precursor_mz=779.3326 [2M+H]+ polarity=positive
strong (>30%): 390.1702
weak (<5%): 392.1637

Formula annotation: C19H24ClN5O2
Which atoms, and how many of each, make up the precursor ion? C38H49Cl2N10O4+
Equivalents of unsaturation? 10
Instrument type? Bruker timsTOF Pro 2
Energy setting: 20 eV
Collision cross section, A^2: 274.0
